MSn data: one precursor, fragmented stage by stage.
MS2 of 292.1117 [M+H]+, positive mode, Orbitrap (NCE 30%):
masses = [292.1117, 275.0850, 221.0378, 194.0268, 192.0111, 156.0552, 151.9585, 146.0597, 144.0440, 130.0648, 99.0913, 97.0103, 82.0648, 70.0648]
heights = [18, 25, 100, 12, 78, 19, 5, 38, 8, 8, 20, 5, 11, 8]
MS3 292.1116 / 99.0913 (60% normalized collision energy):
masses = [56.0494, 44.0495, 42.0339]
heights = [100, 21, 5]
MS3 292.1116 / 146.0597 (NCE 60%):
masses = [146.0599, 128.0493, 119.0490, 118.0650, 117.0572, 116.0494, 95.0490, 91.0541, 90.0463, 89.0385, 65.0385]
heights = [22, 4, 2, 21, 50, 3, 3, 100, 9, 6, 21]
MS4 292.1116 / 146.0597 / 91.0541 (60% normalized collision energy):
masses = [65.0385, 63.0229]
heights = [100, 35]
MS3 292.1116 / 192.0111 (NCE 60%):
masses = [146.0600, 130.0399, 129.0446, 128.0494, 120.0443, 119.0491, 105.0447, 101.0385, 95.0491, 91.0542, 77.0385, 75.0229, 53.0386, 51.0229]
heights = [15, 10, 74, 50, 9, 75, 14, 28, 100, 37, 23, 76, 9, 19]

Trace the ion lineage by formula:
C14H18N3O2S+, minus C9H7NO2S gives C5H11N2+
C14H18N3O2S+, minus C5H12N2 gives C9H6NO2S+
What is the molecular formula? C14H17N3O2S. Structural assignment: c1ccc2cnccc2c1S(=O)(=O)N1CCC(N)CC1.
